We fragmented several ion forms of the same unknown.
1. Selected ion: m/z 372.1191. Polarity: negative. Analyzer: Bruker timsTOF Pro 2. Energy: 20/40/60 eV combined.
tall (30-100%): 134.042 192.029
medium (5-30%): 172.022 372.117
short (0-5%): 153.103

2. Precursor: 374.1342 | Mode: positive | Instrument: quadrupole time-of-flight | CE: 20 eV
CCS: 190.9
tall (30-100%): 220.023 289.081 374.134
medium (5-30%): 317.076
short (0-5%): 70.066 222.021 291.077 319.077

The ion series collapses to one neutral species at 373.1264 from 372.1191 as [M-H]-, 373.1269 from 374.1342 as [M+H]+.
Q: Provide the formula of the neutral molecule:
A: C19H20FN3O2S
Q: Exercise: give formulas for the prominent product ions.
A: from the [M+H]+ precursor, 317.076 C16H14FN2O2S+, 289.081 C15H14FN2OS+, 220.023 C11H7FNOS+
Q: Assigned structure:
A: O=C(NC1CC1)C1CCCN1C(=O)c1cnc(Cc2ccccc2F)s1
